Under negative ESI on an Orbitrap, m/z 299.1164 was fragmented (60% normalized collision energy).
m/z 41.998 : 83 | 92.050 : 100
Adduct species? [M+Cl]-. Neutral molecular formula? C14H20N2O3. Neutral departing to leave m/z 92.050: C8H14ClNO3. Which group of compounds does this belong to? Benzene and substituted derivatives. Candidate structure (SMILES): O=C(CCCCCCC(=O)Nc1ccccc1)NO. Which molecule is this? Vorinostat. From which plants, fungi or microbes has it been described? Humicola fuscoatra.
